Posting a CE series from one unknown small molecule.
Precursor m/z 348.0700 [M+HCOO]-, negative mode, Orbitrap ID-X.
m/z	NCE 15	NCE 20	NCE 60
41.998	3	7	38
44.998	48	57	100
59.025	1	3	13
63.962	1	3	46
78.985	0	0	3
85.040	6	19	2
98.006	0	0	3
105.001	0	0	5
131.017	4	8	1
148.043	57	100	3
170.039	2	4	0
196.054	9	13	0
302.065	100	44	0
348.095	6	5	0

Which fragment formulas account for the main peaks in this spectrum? 302.065 C11H16N3O3S2-; 196.054 C8H10N3OS-; 148.043 C5H10NO2S-; 85.040 C3H5N2O-; 63.962 O2S-; 59.025 CH3N2O-; 41.998 CNO-
Chemical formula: C11H17N3O3S2
Suggested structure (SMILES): c1csc(CCNC(=O)N2CCS(=O)(=O)CC2C)n1
